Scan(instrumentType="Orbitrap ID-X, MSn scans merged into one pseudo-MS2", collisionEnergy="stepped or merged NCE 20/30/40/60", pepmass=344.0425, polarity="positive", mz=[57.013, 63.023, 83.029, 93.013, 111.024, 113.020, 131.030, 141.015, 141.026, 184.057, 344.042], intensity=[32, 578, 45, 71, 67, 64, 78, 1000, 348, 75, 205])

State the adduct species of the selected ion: [M+H]+. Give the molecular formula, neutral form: C14H12ClF2N3OS. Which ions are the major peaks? 184.057 C9H8F2NO+; 141.015 C7H3F2O+; 93.013 C6H2F+. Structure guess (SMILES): O=C(c1c(F)cccc1F)N1CCN(c2ncc(Cl)s2)CC1.
